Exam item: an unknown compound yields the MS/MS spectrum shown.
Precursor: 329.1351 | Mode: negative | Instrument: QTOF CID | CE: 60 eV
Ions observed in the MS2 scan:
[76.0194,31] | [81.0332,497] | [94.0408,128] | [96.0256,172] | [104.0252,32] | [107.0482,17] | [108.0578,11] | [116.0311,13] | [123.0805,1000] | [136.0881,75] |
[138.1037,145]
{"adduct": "[M-H]-", "formula": "C13H17F3N6O", "smiles": "CCCc1cc(NC(=O)Nc2ccn(CC(F)(F)F)n2)n(C)n1"}
